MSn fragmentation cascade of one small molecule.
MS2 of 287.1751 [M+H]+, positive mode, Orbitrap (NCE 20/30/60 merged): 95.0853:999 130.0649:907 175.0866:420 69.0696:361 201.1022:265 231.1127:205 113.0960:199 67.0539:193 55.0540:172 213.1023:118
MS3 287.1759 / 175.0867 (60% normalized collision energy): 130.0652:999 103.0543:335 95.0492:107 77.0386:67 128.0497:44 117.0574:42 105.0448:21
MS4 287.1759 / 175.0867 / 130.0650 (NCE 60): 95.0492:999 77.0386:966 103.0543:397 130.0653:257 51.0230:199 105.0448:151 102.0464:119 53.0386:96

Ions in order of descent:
C17H23N2O2+, minus C7H12O gives C10H11N2O+, minus CH3NO gives C9H8N+
1. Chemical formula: C17H22N2O2
2. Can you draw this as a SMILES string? CC1(C)CC(NC(=O)Cn2ccc3ccccc32)CCO1
3. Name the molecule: N-(2,2-dimethyltetrahydro-2H-pyran-4-yl)-2-(1H-indol-1-yl)acetamide
